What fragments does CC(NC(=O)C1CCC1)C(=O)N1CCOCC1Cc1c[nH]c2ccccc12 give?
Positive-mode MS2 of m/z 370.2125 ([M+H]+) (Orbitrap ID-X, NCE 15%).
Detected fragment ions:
86.0600  71 [C4H8NO+] | 132.0808  35 [C9H10N+] | 154.0862  69 [C8H12NO2+] | 217.1337  999 [C13H17N2O+]
